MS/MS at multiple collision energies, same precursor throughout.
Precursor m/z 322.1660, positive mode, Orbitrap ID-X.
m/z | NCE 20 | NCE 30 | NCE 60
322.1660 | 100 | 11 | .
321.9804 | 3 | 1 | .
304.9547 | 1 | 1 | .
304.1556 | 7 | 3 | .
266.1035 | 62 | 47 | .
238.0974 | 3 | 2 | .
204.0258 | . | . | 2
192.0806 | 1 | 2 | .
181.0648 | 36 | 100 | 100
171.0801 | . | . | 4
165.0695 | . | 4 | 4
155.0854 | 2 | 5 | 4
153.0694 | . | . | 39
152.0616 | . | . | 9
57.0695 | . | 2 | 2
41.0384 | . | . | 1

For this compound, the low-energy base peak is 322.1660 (C18H20N5O+) and the high-energy base peak is 181.0648 (C13H9O+).
adduct	[M+H]+
fragments	266.1035 C14H12N5O+, 181.0648 C13H9O+, 153.0694 C12H9+
formula	C18H19N5O
smiles	CCCCn1nnc(NC(=O)c2ccc(-c3ccccc3)cc2)n1
